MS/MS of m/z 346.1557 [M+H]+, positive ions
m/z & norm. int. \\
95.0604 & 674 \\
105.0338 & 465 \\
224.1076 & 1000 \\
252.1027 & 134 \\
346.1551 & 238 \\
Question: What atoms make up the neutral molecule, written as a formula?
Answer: C21H19N3O2
Question: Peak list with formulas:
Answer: 252.1027 C16H14NO2+; 224.1076 C15H14NO+; 105.0338 C7H5O+; 95.0604 C5H7N2+
Question: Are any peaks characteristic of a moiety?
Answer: 105.0338 = benzoyl
Question: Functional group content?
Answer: amide; benzene ring; pyridine
Question: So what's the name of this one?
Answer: 3-phenyl-2-(phenylformamido)-N-(pyridin-3-yl)propanamide
Question: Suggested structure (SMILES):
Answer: C(=O)(NC(Cc1ccccc1)C(=O)Nc1cccnc1)c1ccccc1
Question: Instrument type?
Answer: Bruker timsTOF Pro 2
Question: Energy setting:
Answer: 20 eV
Question: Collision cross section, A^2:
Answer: 190.1
